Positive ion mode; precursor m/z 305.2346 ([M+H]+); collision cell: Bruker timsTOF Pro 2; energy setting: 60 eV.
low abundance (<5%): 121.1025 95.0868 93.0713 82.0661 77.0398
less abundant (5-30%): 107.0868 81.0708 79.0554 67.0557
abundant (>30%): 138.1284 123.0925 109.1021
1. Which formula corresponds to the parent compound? C17H28N4O
2. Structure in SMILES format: Cc1cc(CCNC(=O)C2NCCC3CCCCC32)nn1C
